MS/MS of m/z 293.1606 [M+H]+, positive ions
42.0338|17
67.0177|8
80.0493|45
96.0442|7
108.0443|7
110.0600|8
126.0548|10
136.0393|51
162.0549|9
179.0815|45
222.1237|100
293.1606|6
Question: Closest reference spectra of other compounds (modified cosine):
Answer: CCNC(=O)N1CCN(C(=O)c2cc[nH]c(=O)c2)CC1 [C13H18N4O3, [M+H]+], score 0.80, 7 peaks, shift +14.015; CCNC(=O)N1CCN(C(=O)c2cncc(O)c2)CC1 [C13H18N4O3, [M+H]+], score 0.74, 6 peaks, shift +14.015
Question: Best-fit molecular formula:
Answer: C14H20N4O3
Question: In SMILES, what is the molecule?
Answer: O=C(c1ccn(C)c(=O)c1)N1CCN(C(=O)NCC)CC1
Question: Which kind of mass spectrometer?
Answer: Orbitrap ID-X, MSn scans merged into one pseudo-MS2
Question: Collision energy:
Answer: NCE 20/30/40/60 merged
